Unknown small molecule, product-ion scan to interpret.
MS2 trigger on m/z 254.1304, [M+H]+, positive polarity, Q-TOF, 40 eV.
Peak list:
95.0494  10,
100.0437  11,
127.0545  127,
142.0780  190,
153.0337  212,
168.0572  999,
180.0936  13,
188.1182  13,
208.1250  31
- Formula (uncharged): C12H16FN3O2
- Can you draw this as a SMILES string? CCc1ncnc(NC2CCCC2C(=O)O)c1F
